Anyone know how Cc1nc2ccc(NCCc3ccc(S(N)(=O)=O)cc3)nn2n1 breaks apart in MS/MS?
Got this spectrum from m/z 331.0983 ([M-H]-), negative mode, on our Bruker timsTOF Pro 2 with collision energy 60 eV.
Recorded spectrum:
63.9626 123 O2S-
77.9662 88 NO2S-
78.9741 999 HNO2S-
79.9816 100 H2NO2S-
90.0479 611 C7H6-
105.0350 49
106.0421 97
132.0438 83
148.0635 229 C6H6N5-
154.0089 602
169.0207 74
182.0274 68 C8H8NO2S-
